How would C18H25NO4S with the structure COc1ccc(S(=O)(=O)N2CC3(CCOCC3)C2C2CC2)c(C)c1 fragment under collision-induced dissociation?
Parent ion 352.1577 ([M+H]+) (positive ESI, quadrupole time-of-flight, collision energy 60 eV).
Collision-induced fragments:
77.0392 <51> = C6H5+
78.0464 <28> = C6H6+
79.0543 <12> = C6H7+
91.0547 <100> = C7H7+
93.0705 <6> = C7H9+
106.0420 <14> = C7H6O+
121.0651 <97> = C8H9O+
137.0603 <16>
